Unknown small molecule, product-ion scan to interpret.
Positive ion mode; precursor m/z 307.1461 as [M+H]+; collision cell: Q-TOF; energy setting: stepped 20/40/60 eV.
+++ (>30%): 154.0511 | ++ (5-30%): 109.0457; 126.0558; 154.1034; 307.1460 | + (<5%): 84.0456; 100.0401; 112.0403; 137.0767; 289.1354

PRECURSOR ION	C16H20FN2O3+
FORMULA	C16H19FN2O3
GROUPS	amide, imide, benzene ring, aryl fluoride
SMILES	O=C(CCN1C(=O)CCC1=O)NCCCc1cccc(F)c1
NAME	3-(2,5-dioxopyrrolidin-1-yl)-N-[3-(3-fluorophenyl)propyl]propanamide
